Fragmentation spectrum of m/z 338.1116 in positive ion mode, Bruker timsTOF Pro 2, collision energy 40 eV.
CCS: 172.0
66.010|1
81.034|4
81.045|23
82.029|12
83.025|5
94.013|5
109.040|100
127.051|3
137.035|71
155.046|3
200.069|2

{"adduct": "[M+H]+", "formula": "C16H14F3N3O2", "fragments": "137.035 C6H5N2O2+; 109.040 C5H5N2O+", "smiles": "c12c(cccc1C(F)(F)F)N(C(=O)c1ccc(OC)nn1)CCC2"}
